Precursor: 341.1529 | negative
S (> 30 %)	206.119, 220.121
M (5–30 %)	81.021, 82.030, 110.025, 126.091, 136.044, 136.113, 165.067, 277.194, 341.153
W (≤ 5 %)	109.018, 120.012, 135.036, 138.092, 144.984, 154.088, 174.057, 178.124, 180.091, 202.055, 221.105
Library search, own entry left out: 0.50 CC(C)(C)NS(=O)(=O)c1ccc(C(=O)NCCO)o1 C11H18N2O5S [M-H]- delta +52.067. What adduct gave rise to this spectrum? [M-H]-. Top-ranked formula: C16H26N2O4S. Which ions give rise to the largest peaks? 206.119 C12H16NO2-, 136.113 C9H14N-, 136.044 C4H10NO2S-, 126.091 C7H12NO-, 110.025 C5H4NO2-. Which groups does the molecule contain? amide, sulfonamide, furan. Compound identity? 5-(tert-butylsulfamoyl)-N-(2-methylcyclohexyl)furan-2-carboxamide. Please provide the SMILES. CC1CCCCC1NC(=O)c1ccc(S(=O)(=O)NC(C)(C)C)o1. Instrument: Bruker timsTOF Pro 2. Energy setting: 40 eV. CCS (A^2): 189.7.
